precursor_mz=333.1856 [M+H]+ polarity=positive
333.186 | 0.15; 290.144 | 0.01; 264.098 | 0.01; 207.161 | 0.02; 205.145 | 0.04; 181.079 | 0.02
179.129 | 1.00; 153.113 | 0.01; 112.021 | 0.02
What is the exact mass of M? 332.1783. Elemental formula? C16H24N6S. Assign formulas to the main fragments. 205.145 C11H17N4+; 179.129 C9H15N4+. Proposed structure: n1c(NCC)cc(C)nc1N1CCN(Cc2csc(C)n2)CC1. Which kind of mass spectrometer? Orbitrap ID-X. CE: 30% (normalized).
